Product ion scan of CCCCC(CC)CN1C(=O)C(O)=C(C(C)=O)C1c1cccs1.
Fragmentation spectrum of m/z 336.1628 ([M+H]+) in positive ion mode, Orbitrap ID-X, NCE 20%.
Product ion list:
179.0160=1.00,137.0054=0.40,252.1593=0.33,224.1645=0.29,294.1522=0.24,154.0496=0.08,336.1624=0.05,130.1589=0.03,126.0547=0.02
